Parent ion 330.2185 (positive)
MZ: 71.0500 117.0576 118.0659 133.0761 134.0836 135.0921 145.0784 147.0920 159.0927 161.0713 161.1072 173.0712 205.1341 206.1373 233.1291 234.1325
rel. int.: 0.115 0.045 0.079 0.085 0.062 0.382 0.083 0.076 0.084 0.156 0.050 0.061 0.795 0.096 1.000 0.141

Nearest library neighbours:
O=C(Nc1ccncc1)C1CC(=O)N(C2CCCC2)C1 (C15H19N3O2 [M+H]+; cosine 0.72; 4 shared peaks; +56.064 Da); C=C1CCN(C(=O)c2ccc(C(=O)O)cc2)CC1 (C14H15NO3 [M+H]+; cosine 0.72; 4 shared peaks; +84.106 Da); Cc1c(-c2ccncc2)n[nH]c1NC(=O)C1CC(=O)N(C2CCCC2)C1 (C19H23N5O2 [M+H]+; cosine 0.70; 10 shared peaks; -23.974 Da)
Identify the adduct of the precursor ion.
[M+H]+
Which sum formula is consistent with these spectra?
C19H27N3O2
Structure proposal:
O=C(Nc1cccc(N2CCN(CC3CC3)CC2)c1)C1CCCO1
Name:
N-{3-[4-(cyclopropylmethyl)piperazin-1-yl]phenyl}oxolane-2-carboxamide
Instrument:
Bruker timsTOF Pro 2
Collision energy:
60 eV
Collision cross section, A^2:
184.7
